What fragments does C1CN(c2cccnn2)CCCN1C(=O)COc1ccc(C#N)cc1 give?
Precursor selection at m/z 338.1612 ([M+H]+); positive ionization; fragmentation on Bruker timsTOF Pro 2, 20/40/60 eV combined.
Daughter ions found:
s, >30%	338.162
m, 5-30%	99.069; 102.035; 108.057; 120.057; 122.072; 134.072; 135.080; 136.088; 179.130
w, <5%	81.045; 96.056; 97.077; 148.087; 162.103
CCS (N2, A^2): 169.8
